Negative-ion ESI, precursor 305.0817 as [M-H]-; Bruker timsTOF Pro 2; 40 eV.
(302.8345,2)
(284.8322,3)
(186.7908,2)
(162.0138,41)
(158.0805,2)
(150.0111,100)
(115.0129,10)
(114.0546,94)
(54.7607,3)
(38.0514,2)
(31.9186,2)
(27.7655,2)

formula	C14H15ClN4O2
smiles	n1nc(CN2CCCC2C(=O)O)cn1-c1ccc(Cl)cc1
